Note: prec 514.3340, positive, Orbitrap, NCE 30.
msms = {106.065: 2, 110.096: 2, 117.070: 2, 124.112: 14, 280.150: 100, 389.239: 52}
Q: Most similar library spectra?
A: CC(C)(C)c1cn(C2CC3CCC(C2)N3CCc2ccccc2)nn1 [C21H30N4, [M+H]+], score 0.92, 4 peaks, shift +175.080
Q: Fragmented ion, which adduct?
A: [M+H]+
Q: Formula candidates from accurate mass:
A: C24H50ClFN3O3P (+1.0 ppm), C29H41F2N5O (-2.3 ppm), C24H52NO6PS (+2.8 ppm), C26H42F3N5O2 (-4.6 ppm), C21H48N5O7P (-4.7 ppm); 45 CHNOPSFCl formulas within 5 ppm
Q: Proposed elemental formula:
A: C29H41F2N5O
Q: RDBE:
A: 11
Q: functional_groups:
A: amide; tertiary amine; benzene ring; piperidine; pyrrolidine
Q: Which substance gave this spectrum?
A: Maraviroc
Q: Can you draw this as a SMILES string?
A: Cc1nnc(C(C)C)n1C1CC2CCC(C1)N2CCC(NC(=O)C1CCC(F)(F)CC1)c1ccccc1
